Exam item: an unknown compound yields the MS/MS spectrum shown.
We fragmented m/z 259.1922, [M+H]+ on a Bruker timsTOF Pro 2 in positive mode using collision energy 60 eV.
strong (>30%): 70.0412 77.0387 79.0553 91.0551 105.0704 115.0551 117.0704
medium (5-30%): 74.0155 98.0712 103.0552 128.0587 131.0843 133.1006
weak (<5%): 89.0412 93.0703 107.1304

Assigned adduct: [M+H]+. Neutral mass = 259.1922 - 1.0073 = 258.1849 Da.
10 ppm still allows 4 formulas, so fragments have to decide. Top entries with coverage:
C15H22N4 +1.8 ppm, 95%
C12H23FN4O -2.6 ppm, 26%
C14H27ClN2 -5.2 ppm, 0%
C14H26O4 +7.0 ppm, 16%
Formula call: C15H22N4 | +1.8 ppm | RDBE 7
Assigned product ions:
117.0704 C9H9+, loss of C6H14N4
115.0551 C9H7+, loss of C6H16N4
105.0704 C8H9+, loss of C7H14N4
91.0551 C7H7+, loss of C8H16N4; benzyl/tropylium
70.0412 C2H4N3+, loss of C13H19N
Fragments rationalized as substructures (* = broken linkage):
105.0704 *c1ccc(C)c(C)c1
70.0412 *c1nncn1*
We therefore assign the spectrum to c1(CNC(C)c2ccc(C)c(C)c2)nncn1CC, a compound of formula C15H22N4.
